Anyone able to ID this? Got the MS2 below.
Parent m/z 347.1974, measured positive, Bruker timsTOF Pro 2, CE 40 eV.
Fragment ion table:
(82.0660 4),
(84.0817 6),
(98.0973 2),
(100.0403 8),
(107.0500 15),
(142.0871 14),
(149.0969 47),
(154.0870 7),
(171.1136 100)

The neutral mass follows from [M+H]+ as 347.1974 - 1.0073 = 346.1901 Da.
Of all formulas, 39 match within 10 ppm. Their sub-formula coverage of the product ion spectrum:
C12H26N8O2S +0.5 ppm, 100%
C16H27FN2O5 -0.8 ppm, 100%
C19H26N2O4 +2.5 ppm, 100%
C14H27ClN6O2 +5.0 ppm, 100%
Candidate C19H26N2O4 preferred (+2.5 ppm, RDBE 8); candidates such as C12H26N8O2S achieve the same coverage only with more heteroatom kinds.
Diagnostic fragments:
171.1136 C8H15N2O2+, loss of C11H12O2
149.0969 C10H13O+, loss of C9H14N2O3
142.0871 C7H12NO2+, loss of C12H15NO2
107.0500 C7H7O+, loss of C12H20N2O3
100.0403 C4H6NO2+, loss of C15H21NO2
Fragment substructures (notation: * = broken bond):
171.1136 *N1CCC(CN2CCOC2=O)C1
149.0969 *Cc1cccc(OCCC)c1
100.0403 *CN1CCOC1=O
Everything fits c1(CC(=O)N2CCC(CN3CCOC3=O)C2)cccc(OCCC)c1, a C19H26N2O4 molecule.
